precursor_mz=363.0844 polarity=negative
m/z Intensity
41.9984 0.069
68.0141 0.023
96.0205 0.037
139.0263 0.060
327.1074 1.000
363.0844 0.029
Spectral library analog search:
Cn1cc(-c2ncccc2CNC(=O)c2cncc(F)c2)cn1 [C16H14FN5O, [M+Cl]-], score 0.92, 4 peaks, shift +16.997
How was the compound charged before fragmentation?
[M+Cl]-
Formulas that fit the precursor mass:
C9H21N4O7P (+0.6 ppm), C14H15F3N4O2 (+0.9 ppm), C9H18F6N4S (-1.9 ppm), C14H23F3OS2 (+2.3 ppm); 31 CHNOPSFCl formulas within 5 ppm
Predicted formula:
C14H15F3N4O2
MS2 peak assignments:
327.1074 C14H14F3N4O2-, 139.0263 C4H3N4O2-, 96.0205 C3H2N3O-, 41.9984 CNO-
Which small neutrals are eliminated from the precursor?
ClH (hydrogen chloride) to 327.1074
Diagnostic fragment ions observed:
41.9984 = cyanate
Proposed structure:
CC(C)(C(=O)NCc1n[nH]c(=O)[nH]1)c1cccc(C(F)(F)F)c1
What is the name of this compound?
2-methyl-N-[(5-oxo-4,5-dihydro-1H-1,2,4-triazol-3-yl)methyl]-2-[3-(trifluoromethyl)phenyl]propanamide
Instrument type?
Orbitrap ID-X
CE:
stepped or merged NCE 15/20/60
